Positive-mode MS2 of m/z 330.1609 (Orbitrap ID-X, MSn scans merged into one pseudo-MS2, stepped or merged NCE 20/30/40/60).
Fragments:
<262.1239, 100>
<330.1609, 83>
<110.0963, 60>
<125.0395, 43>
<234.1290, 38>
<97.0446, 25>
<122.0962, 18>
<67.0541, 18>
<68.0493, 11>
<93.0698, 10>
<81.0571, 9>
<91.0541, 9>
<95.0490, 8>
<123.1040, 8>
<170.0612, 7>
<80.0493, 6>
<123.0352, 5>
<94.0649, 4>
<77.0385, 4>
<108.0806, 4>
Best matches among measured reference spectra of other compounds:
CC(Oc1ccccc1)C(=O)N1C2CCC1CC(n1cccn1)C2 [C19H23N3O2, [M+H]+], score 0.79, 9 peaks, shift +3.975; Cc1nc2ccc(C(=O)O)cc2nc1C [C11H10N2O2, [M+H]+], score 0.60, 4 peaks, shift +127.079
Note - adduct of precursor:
[M+H]+
MolecularFormula:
C18H20FN3O2
MS2 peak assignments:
262.1239 C15H17FNO2+; 234.1290 C14H17FNO+; 125.0395 C7H6FO+; 122.0962 C8H12N+; 110.0963 C7H12N+; 97.0446 C6H6F+; 68.0493 C4H6N+; 67.0541 C5H7+
Assigned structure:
O=C(COc1ccccc1F)N1C2CCC1CC(n1cccn1)C2
